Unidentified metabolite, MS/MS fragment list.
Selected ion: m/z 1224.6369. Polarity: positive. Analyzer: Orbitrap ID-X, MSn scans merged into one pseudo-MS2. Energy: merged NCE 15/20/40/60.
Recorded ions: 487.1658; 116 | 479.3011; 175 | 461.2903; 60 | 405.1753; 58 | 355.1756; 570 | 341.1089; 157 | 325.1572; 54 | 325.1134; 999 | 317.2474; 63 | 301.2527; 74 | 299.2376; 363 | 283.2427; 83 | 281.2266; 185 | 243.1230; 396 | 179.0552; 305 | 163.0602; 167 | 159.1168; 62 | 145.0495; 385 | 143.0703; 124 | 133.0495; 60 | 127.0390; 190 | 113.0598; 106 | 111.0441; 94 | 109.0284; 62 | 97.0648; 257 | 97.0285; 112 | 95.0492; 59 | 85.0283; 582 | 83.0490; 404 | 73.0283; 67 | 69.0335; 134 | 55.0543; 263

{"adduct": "[M+NH4]+", "neutral_mass": "1206.6033", "precursor_ion": "C58H98NO26+", "fragments": "355.1756 C18H27O7+, 325.1134 C12H21O10+, 85.0283 C4H5O2+", "formula": "C58H94O26", "class": "Lipids and lipid-like molecules > Steroids and steroid derivatives > Steroidal glycosides", "np_class": "Terpenoids > Steroids", "groups": "ester; alcohol; methoxy; glycoside; steroid-type tetracycle", "name": "Hoodigoside L", "smiles": "CC=C(C)C(=O)OC1C(C)OC(OC2C(C)OC(OC3CCC4(C)C(=CCC5C4CCC4(C)C(C(C)OC6OC(COC7OC(COC8OC(CO)C(O)C(O)C8O)C(O)C(O)C7O)C(O)C(O)C6O)CCC54O)C3)CC2OC)C(O)C1OC"}
